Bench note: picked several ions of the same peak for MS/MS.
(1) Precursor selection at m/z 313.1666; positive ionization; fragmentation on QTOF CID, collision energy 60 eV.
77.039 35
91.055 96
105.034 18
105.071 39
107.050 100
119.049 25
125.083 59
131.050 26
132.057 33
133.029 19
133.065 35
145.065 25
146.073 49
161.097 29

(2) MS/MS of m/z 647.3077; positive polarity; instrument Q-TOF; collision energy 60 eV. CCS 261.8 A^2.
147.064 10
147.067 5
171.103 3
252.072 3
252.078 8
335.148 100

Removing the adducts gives 312.1593 from 313.1666 as [M+H]+, 312.1592 from 647.3077 as [2M+Na]+.
formula	C17H20N4O2
fragments	from the [2M+Na]+ precursor, 335.148 C17H20N4NaO2+, 147.067 C7H7N4+, 147.064 C5H8N4Na+
smiles	CC1(C)CC(C(=O)Nc2nncn2C2CC2)c2ccccc2O1
